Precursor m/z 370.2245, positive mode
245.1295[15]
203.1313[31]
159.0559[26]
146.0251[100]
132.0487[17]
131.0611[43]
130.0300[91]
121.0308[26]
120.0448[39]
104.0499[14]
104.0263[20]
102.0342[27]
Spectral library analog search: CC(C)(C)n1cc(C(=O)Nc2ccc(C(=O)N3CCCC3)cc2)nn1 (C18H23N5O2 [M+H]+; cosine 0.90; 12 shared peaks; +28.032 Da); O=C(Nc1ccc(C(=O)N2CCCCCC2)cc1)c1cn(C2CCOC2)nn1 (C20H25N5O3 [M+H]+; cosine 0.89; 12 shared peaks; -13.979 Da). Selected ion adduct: [M+H]+. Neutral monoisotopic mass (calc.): 369.2165. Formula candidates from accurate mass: C11H29FN9O2P (+1.7 ppm), C20H27N5O2 (+2.0 ppm), C20H35NOS2 (+3.3 ppm), C18H26F3N5 (+8.6 ppm), C20H32FNO2S (+9.3 ppm); 34 CHNOPSFCl formulas within 10 ppm. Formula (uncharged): C20H27N5O2. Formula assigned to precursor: C20H28N5O2+. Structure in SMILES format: CC(C)(C)n1cc(C(=O)Nc2ccc(C(=O)N3CCCCCC3)cc2)nn1. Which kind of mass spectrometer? Bruker timsTOF Pro 2. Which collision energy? 60 eV. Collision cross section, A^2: 205.6.
